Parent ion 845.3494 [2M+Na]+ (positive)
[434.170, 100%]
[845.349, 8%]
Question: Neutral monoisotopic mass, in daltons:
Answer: 411.1794
Question: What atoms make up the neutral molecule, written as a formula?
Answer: C22H25N3O5
Question: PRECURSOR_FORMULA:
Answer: C44H50N6NaO10+
Question: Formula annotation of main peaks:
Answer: 434.170 C22H25N3NaO5+
Question: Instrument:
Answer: Bruker timsTOF Pro 2
Question: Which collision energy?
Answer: 20 eV
Question: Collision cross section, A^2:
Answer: 268.8
